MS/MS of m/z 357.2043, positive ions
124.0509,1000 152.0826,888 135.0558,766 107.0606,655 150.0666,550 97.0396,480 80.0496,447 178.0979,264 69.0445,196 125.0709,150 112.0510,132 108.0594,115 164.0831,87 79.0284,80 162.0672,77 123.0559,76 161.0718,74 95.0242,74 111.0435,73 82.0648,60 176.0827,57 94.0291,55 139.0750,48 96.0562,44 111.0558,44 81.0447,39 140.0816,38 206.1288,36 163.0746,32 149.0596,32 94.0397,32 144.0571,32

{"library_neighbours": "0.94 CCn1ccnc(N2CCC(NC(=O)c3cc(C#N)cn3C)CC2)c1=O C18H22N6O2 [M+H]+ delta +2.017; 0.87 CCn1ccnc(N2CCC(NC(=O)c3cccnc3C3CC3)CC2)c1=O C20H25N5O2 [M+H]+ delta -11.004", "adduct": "[M+H]+", "candidate_formulas": "C15H33FN2O2S2 (+0.8 ppm), C18H24N6O2 (+2.7 ppm), C14H32N2O6S (-3.0 ppm); 47 CHNOPSFCl formulas within 10 ppm", "formula": "C18H24N6O2", "smiles": "CCn1ccnc(N2CCC(NC(=O)c3cnc(C)nc3C)CC2)c1=O", "instrument": "Bruker timsTOF Pro 2", "collision_energy": "60 eV", "ccs": "190.2"}
